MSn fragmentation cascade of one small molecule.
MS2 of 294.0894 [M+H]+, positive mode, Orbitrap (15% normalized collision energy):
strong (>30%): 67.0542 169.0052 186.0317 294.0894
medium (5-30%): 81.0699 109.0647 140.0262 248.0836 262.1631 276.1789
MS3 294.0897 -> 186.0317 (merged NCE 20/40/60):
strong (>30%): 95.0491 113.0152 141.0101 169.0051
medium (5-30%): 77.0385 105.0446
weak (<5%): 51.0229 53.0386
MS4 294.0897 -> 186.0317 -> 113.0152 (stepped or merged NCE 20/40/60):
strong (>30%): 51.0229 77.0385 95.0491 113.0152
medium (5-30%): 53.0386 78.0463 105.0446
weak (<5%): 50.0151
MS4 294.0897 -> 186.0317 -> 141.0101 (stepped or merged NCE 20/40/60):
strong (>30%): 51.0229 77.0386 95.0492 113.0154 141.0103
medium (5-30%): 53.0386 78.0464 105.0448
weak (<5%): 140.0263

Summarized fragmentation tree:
C15H17ClNO3+ -(C7H8O)-> C8H9ClNO2+ -(C2H3NO2)-> C6H6Cl+
C15H17ClNO3+ -(C7H8O)-> C8H9ClNO2+ -(CH3NO)-> C7H6ClO+
Q: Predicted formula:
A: C15H16ClNO3
Q: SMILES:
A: O=C(CC1C=CCC1)NC(C(=O)O)c1ccc(Cl)cc1
